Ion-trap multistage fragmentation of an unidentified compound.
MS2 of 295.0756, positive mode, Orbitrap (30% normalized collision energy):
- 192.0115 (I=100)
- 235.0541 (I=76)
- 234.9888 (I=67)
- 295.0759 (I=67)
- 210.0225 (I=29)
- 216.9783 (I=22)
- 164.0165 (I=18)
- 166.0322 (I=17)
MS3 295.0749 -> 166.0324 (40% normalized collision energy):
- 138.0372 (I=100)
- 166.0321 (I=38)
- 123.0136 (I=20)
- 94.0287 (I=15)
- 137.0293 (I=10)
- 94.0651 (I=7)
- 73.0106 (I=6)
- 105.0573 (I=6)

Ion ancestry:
C13H15N2O4S+ -(C5H7NO3)-> C8H8NOS+
Determine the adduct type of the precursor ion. [M+H]+
Predicted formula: C13H14N2O4S
Enter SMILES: Cc1sc(-c2ccco2)nc1C(=O)N(C)C(C)C(=O)O
